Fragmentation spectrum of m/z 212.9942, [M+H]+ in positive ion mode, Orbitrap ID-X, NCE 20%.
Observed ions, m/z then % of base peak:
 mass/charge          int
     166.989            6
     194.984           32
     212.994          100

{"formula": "C5H3F3N2O2S", "precursor_ion": "C5H4F3N2O2S+", "fragments": "194.984 C5H2F3N2OS+, 166.989 C4H2F3N2S+", "groups": "carboxylic acid; thiazole; trifluoromethyl", "smiles": "Nc1nc(C(=O)O)c(C(F)(F)F)s1"}
